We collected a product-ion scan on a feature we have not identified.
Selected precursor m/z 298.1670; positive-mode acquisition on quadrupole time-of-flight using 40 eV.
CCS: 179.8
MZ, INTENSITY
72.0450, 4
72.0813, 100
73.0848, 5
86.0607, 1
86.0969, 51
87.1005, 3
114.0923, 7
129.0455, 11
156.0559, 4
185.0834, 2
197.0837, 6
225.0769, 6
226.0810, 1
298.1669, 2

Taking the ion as [M+H]+, the neutral mass is 298.1670 - 1.0073 = 297.1597 Da.
Candidates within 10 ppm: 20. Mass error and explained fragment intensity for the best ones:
C16H19N5O +2.6 ppm, 95%
C14H24N3O2P -3.0 ppm, 88%
C12H24FNO6 +3.2 ppm, 88%
C15H24ClN3O -3.6 ppm, 88%
C8H23N7O3S +4.8 ppm, 90%
Fragment-based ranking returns C16H19N5O; error = +2.6 ppm, RDBE = 10.
Annotated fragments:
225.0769 C12H9N4O+, loss of diethylamine (C4H11N)
197.0837 C11H9N4+, loss of C5H11NO
156.0559 C9H6N3+, loss of C7H14N2O
114.0923 C6H12NO+, loss of C10H8N4
86.0969 C5H12N+, loss of C11H8N4O
72.0813 C4H10N+, loss of C12H10N4O
72.0450 C3H6NO+, loss of C13H14N4
Possible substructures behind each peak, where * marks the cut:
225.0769 *C(=O)Cn1c(C)nnc1-c1cccc(C#N)c1
197.0837 *Cn1c(C)nnc1-c1cccc(C#N)c1
156.0559 *c1cccc(-c2nnc(C)n2*)c1
114.0923 *CC(=O)N(CC)CC
Final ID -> CCN(CC)C(=O)Cn1c(C)nnc1-c1cccc(C#N)c1 | C16H19N5O
